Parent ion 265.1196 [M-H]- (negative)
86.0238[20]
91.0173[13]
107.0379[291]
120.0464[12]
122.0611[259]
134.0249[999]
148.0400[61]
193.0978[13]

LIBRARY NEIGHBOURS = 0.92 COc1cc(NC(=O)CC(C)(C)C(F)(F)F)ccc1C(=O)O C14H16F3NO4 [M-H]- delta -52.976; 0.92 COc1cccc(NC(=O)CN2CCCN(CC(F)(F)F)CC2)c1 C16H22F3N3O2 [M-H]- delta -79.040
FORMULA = C13H18N2O4
FRAGMENTS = 148.0400 C8H6NO2-, 134.0249 C7H4NO2-, 122.0611 C7H8NO-, 107.0379 C6H5NO-
SMILES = CCN(CC(=O)O)CC(=O)Nc1cccc(OC)c1
INSTRUMENT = Bruker timsTOF Pro 2
COLLISION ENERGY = 40 eV
CCS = 164.0
